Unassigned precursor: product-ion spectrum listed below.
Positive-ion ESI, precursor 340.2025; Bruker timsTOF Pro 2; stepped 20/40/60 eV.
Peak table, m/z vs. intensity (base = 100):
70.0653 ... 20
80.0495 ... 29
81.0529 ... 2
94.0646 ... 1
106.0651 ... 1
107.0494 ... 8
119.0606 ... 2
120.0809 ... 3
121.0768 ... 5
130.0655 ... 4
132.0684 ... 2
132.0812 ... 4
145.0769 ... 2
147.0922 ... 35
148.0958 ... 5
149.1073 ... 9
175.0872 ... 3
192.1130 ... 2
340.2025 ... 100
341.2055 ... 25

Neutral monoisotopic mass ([M+H]+): 340.2025 - 1.0073 = 339.1952 Da
Note: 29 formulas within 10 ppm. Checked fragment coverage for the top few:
C20H25N3O2 +1.6 ppm, 79%
C17H26FN3O3 -1.8 ppm, 79%
C13H22FN9O +6.2 ppm, 79%
C17H29N3O2S -8.3 ppm, 79%
Candidate C20H25N3O2 preferred (+1.6 ppm, RDBE 10); candidates such as C17H26FN3O3 achieve the same coverage only with more heteroatom kinds.
Fragment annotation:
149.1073 C9H13N2+, loss of C11H13NO2
147.0922 C9H11N2+, loss of C11H15NO2
107.0494 C7H7O+, loss of C13H19N3O; hydroxybenzyl
80.0495 C5H6N+, loss of C15H20N2O2
70.0653 C4H8N+, loss of C16H18N2O2; pyrrolinium (proline/pyrrolidine immonium)
Structural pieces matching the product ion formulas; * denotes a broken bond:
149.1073 *N1CCCC1c1ccncc1
147.0922 *N1CCCC1c1ccncc1
107.0494 *Cc1ccc(O)cc1
80.0495 *c1ccncc1
Verdict: N-[4-(4-hydroxyphenyl)butan-2-yl]-2-(pyridin-4-yl)pyrrolidine-1-carboxamide, formula C20H25N3O2, SMILES CC(CCc1ccc(O)cc1)NC(=O)N1CCCC1c1ccncc1.
